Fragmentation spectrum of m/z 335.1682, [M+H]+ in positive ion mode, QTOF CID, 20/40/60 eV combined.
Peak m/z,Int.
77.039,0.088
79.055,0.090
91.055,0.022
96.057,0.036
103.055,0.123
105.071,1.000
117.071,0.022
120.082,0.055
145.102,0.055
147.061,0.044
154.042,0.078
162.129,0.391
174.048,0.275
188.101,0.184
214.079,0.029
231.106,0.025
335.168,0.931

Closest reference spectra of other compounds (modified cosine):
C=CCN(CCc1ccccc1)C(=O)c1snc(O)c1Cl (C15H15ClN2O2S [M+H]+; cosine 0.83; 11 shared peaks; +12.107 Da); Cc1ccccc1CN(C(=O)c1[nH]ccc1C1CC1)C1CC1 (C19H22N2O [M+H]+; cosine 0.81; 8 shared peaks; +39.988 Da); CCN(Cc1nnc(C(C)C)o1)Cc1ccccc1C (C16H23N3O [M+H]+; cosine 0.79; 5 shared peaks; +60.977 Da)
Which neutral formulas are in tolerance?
C12H26N6OS2 (-0.1 ppm), C17H20F2N4O (+1.2 ppm), C16H24F2O5 (+5.2 ppm); 40 CHNOPSFCl formulas within 10 ppm
Which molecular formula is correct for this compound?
C17H20F2N4O
Annotate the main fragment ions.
174.048 C6H6F2N3O+; 154.042 C6H5FN3O+
Putative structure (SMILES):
C=CCN(CCc1ccccc1)C(=O)Nc1ccn(CC(F)F)n1
Which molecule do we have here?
3-[1-(2,2-difluoroethyl)-1H-pyrazol-3-yl]-1-(2-phenylethyl)-1-(prop-2-en-1-yl)urea
